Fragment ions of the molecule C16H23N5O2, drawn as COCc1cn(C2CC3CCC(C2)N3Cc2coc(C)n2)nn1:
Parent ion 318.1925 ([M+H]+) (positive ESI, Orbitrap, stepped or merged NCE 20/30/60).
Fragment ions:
+++ (30-100%): 68.0490 96.0439 205.1335
++ (5-30%): 110.0960 318.1925
